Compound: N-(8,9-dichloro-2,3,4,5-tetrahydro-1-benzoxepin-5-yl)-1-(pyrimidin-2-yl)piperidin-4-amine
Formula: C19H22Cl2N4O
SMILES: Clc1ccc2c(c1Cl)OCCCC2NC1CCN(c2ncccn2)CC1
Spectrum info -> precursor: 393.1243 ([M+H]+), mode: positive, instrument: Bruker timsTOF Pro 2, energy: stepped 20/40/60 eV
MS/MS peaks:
108.0559 6 C5H6N3+
115.0547 5
116.0620 3
127.0549 3
134.0716 3 C7H8N3+
144.0576 5
145.0655 37 C10H9O+
151.0314 7 C9H8Cl+
158.9769 15 C7H5Cl2+
162.1033 21 C9H12N3+
174.9718 8 C7H5Cl2O+
179.0268 19 C10H8ClO+
179.1299 20 C9H15N4+
180.0345 49
215.0032 100 C10H9Cl2O+
393.1251 6 C19H23Cl2N4O+
Ion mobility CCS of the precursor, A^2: 189.4
